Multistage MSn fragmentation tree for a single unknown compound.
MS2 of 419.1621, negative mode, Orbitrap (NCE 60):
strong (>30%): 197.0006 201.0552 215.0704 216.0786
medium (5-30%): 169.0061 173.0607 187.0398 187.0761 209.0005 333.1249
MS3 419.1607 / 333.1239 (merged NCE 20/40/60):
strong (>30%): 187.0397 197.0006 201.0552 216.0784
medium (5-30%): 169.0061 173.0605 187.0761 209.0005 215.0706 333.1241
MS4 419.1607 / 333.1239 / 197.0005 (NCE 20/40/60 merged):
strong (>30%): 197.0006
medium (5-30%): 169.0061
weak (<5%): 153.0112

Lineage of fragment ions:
C23H28ClO5-, minus C4H6O2 gives C19H22ClO3-, minus C10H16 gives C9H6ClO3-
What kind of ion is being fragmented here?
[M-H]-
Formula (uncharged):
C23H29ClO5
Report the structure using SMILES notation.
CC(=CCc1c(O)c(Cl)c(C)c(C=O)c1O)CCC=C(C)C1CC(=O)C(C)(C)O1
Which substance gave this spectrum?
Ascofuranone
